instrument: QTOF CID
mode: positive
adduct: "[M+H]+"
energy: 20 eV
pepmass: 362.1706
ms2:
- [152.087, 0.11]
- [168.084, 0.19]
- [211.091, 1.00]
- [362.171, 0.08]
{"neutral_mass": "361.1624", "precursor_ion": "C19H25FN3OS+", "fragments": "211.091 C10H15N2OS+, 168.084 C9H14NS+, 152.087 C9H11FN+", "formula": "C19H24FN3OS", "rdbe": "9", "groups": "urea; benzene ring; thiazole; aryl fluoride", "smiles": "CC(NC(=O)N1CCc2cc(F)ccc2C1)c1nc(C(C)(C)C)cs1"}
